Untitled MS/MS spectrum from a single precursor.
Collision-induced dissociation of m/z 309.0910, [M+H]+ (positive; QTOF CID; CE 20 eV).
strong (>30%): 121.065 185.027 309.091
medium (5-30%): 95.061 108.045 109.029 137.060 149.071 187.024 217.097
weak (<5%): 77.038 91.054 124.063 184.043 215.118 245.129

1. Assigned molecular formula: C14H16N2O4S
2. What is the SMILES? CCOc1ccc(S(=O)(=O)Nc2nocc2C2CC2)cc1
